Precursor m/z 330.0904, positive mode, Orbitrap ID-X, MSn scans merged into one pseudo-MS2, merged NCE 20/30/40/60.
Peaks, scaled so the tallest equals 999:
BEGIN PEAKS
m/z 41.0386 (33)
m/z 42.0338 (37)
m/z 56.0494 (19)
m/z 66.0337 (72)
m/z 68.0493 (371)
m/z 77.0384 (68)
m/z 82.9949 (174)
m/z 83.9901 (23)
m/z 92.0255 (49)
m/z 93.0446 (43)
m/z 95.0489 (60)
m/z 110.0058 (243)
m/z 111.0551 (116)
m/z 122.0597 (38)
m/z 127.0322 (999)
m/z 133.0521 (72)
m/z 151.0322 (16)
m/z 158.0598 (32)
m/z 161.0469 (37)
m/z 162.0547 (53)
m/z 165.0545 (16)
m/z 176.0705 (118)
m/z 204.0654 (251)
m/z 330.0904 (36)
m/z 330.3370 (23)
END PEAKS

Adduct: [M+H]+
Formula: C16H15N3O3S
Smiles: n1ccc(C)nc1SC1CC(=O)N(c2ccc(OC)cc2)C1=O
